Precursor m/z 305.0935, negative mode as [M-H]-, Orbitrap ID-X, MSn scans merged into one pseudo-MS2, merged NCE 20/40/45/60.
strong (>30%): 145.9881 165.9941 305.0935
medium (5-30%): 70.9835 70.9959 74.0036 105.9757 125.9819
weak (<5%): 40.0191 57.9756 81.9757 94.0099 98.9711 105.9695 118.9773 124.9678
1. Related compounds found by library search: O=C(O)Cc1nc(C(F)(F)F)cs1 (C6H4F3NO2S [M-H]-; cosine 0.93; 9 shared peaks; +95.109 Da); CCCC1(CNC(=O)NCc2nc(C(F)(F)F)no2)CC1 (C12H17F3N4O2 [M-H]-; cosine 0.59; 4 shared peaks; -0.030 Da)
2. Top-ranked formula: C13H17F3N2OS
3. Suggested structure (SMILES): FC(F)(F)c1csc(CC(=O)NCC2(CC)CCC2)n1
